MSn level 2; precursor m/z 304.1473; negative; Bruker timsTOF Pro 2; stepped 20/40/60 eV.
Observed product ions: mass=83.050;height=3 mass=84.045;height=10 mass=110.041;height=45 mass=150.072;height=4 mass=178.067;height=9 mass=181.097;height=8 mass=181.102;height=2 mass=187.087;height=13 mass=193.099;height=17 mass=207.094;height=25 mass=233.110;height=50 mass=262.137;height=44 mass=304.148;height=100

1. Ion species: [M-H]-
2. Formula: C16H20FN3O2
3. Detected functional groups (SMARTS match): amide; aniline nitrogen; benzene ring; pyrrolidine; aryl fluoride
4. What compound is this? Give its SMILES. CC(=O)N1CC(NC(=O)C2CCN(c3ccccc3F)C2)C1
